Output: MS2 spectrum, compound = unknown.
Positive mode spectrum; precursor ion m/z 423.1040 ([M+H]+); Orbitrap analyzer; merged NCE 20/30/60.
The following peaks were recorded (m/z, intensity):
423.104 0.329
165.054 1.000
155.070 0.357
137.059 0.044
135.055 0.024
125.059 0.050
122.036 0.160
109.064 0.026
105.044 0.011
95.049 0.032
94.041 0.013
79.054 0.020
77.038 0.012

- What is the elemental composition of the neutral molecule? C19H22N2O5S2
- SMILES: COc1cc(OC)cc(C(=O)N2CC3CC2CC3NS(=O)(=O)c2cccs2)c1
